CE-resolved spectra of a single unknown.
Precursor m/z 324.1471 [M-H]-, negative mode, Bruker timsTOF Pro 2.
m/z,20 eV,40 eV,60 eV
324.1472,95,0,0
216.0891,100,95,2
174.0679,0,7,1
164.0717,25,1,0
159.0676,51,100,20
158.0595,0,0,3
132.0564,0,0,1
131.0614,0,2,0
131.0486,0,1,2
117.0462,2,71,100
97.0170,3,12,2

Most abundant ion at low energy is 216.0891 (C10H10N5O-); at high energy it is 117.0462 (C7H5N2-).
formula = C17H19N5O2
smiles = O=C(CC1C=CCC1)NCC(=O)Nc1ccc(-n2cncn2)cc1
